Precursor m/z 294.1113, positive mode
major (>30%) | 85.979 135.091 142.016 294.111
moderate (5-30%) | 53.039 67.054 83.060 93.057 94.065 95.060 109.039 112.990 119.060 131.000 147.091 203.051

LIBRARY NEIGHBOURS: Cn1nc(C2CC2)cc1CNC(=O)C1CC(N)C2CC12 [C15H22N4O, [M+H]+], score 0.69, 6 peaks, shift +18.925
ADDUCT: [M+H]+
CANDIDATE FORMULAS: C13H16ClN5O (-1.1 ppm), C8H13F2N7O3 (-2.6 ppm), C12H20ClNO5 (+3.5 ppm), C16H14F3NO (+4.3 ppm); 19 CHNOPSFCl formulas within 5 ppm
FORMULA: C13H16ClN5O
SMILES: c1cnn(C)c1C1(O)CCN(c2ncncc2Cl)CC1
INSTRUMENT: Orbitrap ID-X, MSn scans merged into one pseudo-MS2
COLLISION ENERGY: merged NCE 20/30/40/45/60
